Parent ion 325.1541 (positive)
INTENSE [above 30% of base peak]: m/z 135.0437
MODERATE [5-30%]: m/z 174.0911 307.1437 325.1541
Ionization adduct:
[M+H]+
Computed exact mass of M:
324.1474
Formula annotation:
C19H20N2O3
Connectivity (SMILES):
COc1ccccc1C(=O)NC1CCN(c2ccc(C)cc2)C1=O
Compound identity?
2-methoxy-N-[1-(4-methylphenyl)-2-oxopyrrolidin-3-yl]benzamide
Which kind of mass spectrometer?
Orbitrap ID-X
CE:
NCE 20
